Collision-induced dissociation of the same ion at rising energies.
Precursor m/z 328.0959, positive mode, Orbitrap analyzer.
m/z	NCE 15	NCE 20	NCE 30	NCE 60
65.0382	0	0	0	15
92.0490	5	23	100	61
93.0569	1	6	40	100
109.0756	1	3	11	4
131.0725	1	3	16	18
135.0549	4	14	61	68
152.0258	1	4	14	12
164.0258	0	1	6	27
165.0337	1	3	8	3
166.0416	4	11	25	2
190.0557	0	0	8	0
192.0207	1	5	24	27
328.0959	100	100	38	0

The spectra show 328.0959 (C16H15ClN5O+) as the strongest signal at low energy, with 93.0569 (C6H7N+) taking its place at high energy.
adduct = [M+H]+
fragments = 135.0549 C7H7N2O+; 109.0756 C6H9N2+; 93.0569 C6H7N+; 92.0490 C6H6N+
formula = C16H14ClN5O
smiles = c1cc(Cl)cc(-n2nnc(C(=O)NCc3cccnc3)c2C)c1
